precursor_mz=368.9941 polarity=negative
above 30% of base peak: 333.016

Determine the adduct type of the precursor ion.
[M+Cl]-
Possible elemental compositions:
C9H10F4N2O5S (+0.1 ppm), C15H11FN2O2S2 (+0.3 ppm), C13H5F3N6S (-0.5 ppm), C11H8F2N2O8 (-0.5 ppm), C20H5F3O2 (+1.6 ppm); 62 CHNOPSFCl formulas within 5 ppm
Q: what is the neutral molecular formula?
C15H11FN2O2S2
MS2 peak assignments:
333.016 C15H10FN2O2S2-
Hydrogen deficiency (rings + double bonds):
11
Report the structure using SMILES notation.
NS(=O)(=O)c1ccc(-c2sncc2-c2ccc(F)cc2)cc1
Which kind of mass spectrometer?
Orbitrap ID-X
CE:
NCE 15
